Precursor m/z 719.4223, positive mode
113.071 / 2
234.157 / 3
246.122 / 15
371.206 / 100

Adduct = [2M+Na]+
Neutral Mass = 348.2161
Formula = C18H28N4O3
Fragments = 371.206 C18H28N4NaO3+; 246.122 C11H17N3NaO2+
Rdbe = 7
Smiles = C1CN(C(=O)NC2CCCCC2)CCN1C(=O)c1cc(C(C)C)on1
Instrument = Bruker timsTOF Pro 2
Collision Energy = 60 eV
Ccs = 264.4
